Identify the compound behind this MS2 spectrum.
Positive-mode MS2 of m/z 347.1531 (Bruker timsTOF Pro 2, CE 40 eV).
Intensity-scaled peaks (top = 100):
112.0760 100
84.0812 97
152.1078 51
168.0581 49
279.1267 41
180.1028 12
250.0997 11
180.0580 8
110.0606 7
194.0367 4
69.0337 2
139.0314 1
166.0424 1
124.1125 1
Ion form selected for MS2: [M+H]+. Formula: C19H23ClN2O2. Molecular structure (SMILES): c12cc(Cl)ccc1CCN(C(=O)C1CCCN(C(=O)C3CC3)C1)C2. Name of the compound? 7-chloro-2-(1-cyclopropanecarbonylpiperidine-3-carbonyl)-1,2,3,4-tetrahydroisoquinoline.
